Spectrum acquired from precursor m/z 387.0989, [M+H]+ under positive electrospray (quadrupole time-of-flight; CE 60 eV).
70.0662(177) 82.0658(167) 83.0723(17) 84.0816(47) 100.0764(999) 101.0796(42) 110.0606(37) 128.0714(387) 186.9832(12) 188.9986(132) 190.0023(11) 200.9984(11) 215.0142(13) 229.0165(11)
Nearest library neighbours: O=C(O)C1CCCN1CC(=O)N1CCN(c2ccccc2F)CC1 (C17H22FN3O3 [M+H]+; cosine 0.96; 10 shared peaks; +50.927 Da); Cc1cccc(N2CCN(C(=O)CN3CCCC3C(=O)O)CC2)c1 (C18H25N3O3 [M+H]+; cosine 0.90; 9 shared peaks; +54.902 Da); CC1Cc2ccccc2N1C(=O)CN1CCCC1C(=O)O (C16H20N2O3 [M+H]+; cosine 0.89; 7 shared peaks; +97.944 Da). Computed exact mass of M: 386.0912. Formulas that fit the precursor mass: C16H20Cl2N4O3 (+1.0 ppm), C20H11FN6O2 (-2.9 ppm), C10H19ClN6O8 (-9.5 ppm); 184 CHNOPSFCl formulas within 10 ppm. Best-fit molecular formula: C16H20Cl2N4O3. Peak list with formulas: 128.0714 C6H10NO2+, 100.0764 C5H10NO+, 70.0662 C4H8N+. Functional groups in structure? carboxylic acid; amide; tertiary amine; pyridine; piperazine; pyrrolidine; aryl chloride. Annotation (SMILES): O=C(O)C1CCCN1CC(=O)N1CCN(c2ncc(Cl)cc2Cl)CC1.
